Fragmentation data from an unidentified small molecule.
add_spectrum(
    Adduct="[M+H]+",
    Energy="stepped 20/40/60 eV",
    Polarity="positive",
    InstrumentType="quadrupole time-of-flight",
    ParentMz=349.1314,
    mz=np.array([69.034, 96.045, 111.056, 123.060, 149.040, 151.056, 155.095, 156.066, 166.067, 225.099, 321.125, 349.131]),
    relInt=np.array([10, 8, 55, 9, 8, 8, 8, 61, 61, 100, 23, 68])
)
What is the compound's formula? C16H17FN4O4
SMILES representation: Fc1cccc2c1CN(C(=O)c1cn(C3COCC3O)nn1)CCO2
